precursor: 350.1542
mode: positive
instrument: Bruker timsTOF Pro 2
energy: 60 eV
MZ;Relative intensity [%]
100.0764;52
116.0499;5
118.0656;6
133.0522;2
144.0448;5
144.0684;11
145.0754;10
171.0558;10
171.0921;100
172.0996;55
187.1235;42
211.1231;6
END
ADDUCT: [M+H]+
NEUTRAL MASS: 349.1460
PRECURSOR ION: C17H24N3O3S+
FRAGMENTS: 172.0996 C11H12N2+, 171.0921 C11H11N2+, 100.0764 C5H10NO+
FORMULA: C17H23N3O3S
RDBE: 8
GROUPS: amide, benzene ring, imidazole
SMILES: c1cc(C(C)C)ccc1-n1ccnc1S(=O)(=O)CCCC(=O)NC
